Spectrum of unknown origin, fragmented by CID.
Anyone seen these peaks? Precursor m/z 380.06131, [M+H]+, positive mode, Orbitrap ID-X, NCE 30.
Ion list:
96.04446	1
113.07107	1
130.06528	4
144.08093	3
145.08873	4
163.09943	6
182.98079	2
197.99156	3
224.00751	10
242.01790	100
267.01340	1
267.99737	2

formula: C16H18BrN3O3
smiles: Cc1cc(CNC(=O)N2CCOC(c3ccccc3Br)C2)on1
